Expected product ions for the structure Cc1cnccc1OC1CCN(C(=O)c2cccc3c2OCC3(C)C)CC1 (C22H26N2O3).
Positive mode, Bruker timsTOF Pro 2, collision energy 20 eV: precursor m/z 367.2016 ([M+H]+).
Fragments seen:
110.061:125[C6H8NO+] 175.076:999[C11H11O2+] 258.150:425[C16H20NO2+] 284.129:22 367.202:107[C22H27N2O3+]
Ion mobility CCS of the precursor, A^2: 200.2
